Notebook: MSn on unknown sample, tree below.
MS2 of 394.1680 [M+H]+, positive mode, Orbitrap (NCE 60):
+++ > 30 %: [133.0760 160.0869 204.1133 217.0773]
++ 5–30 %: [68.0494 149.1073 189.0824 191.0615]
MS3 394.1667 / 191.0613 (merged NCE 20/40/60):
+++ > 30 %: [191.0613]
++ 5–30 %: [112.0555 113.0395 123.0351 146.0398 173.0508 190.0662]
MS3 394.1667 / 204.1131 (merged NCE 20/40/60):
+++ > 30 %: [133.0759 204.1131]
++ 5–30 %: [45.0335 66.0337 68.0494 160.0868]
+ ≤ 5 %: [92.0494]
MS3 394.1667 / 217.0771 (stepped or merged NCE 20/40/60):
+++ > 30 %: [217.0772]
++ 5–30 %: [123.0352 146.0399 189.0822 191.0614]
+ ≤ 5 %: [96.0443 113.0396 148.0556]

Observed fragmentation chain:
C21H21FN5O2+, minus C11H13N3O gives C10H8FN2O+
C21H21FN5O2+, minus C10H7FN2O gives C11H14N3O+
C21H21FN5O2+, minus C9H11N3O gives C12H10FN2O+
1. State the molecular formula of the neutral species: C21H20FN5O2
2. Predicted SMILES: Cc1cc(C(=O)NCCn2nc(-c3ccc(F)cc3)ccc2=O)nc(C2CC2)n1
